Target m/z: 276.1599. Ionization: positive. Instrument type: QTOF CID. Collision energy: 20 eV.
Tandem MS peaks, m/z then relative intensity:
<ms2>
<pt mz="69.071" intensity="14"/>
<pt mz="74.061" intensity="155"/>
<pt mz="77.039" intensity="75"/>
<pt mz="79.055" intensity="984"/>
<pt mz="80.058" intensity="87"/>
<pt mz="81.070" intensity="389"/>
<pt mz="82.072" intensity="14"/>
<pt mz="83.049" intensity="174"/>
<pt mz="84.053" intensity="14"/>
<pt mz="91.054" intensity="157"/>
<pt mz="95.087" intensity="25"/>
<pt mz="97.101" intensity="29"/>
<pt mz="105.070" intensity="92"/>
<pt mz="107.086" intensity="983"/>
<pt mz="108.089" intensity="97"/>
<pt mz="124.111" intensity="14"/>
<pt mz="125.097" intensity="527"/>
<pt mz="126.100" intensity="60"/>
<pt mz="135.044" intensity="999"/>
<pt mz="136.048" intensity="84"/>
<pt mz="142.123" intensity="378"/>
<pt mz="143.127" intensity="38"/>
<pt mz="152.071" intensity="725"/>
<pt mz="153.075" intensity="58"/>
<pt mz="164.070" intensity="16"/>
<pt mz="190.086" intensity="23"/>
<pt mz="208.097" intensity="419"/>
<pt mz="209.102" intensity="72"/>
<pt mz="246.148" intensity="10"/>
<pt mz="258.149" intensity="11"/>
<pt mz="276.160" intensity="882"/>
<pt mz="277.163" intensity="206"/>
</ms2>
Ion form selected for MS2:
[M+H]+
Formula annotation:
C16H21NO3
Which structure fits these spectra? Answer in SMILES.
N(C(=O)c1cc(C)ccc1O)C1CCOC(C2CC2)C1
Library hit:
N-(2-cyclopropyloxan-4-yl)-2-hydroxy-5-methylbenzamide
